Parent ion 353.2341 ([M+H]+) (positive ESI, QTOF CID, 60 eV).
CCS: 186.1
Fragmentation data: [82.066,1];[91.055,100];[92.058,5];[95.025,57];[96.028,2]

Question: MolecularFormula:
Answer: C21H28N4O
Question: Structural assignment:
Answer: CC1(C)CN(C(=O)c2cn[nH]c2)C1C1CCN(Cc2ccccc2)CC1
